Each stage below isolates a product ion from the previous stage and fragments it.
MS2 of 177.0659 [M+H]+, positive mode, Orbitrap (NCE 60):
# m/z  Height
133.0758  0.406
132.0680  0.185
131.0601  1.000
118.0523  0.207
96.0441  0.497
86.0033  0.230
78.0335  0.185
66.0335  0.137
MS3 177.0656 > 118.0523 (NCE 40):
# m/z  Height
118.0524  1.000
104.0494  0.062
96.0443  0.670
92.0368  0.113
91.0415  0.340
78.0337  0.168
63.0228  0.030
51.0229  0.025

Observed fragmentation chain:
C9H9N2O2+ -(C2H3O2)-> C7H6N2+
1. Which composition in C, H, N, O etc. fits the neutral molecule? C9H8N2O2
2. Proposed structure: Cc1cnc2cc(C(=O)O)ccn12
3. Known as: 3-METHYLIMIDAZO[1,2-A]PYRIDINE-7-CARBOXYLIC ACID
